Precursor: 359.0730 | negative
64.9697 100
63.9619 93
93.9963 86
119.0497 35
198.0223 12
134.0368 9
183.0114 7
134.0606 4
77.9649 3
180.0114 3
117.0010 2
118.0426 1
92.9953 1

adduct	[M-H]-
neutral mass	360.0814
candidate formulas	C14H20N2O5S2 (-3.0 ppm), C14H12N6O6 (-4.3 ppm), C14H17F5O3S (-4.4 ppm), C12H19F2O8P (+4.8 ppm); 66 CHNOPSFCl formulas within 5 ppm
formula	C14H20N2O5S2
fragments	198.0223 C8H8NO3S-; 119.0497 C8H7O-; 93.9963 CH4NO2S-; 64.9697 HO2S-; 63.9619 O2S-
smiles	CNS(=O)(=O)C1CCN(S(=O)(=O)c2cccc3c2OCC3)CC1
instrument	Orbitrap ID-X
collision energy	60% (normalized)
